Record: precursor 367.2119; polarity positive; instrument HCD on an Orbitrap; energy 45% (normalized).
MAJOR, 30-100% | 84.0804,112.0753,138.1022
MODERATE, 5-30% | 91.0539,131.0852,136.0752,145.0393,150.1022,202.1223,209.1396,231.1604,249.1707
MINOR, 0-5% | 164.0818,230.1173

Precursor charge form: [M+H]+
Parent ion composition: C21H27N4O2+
Which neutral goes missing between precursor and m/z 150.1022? C13H15NO2
Molecular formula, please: C21H26N4O2
Please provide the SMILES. Cn1nc2c(c1NC(=O)C1CCCN(C(=O)Cc3ccccc3)C1)CCC2
